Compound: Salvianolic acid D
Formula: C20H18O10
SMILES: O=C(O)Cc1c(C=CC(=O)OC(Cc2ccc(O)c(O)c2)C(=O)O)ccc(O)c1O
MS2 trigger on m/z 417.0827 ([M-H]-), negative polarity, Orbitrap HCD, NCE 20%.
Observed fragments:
(175.0391;1.00) C10H7O3-
(179.0341;0.03) C9H7O4-
(193.0498;0.03) C10H9O4-
(197.0446;0.37) C9H9O5-
(219.0287;0.03) C11H7O5-
(237.0396;0.04) C11H9O6-
(373.0918;0.11) C19H17O8-
(417.0820;0.16) C20H17O10-
